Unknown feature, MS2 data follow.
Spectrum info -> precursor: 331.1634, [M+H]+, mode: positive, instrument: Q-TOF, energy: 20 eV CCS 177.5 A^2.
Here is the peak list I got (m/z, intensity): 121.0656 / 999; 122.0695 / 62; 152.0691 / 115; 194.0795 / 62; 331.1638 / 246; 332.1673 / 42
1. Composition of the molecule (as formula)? C16H21F3N2O2
2. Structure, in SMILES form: COc1cccc(CNC2CCC(C(F)(F)F)N(C(C)=O)C2)c1
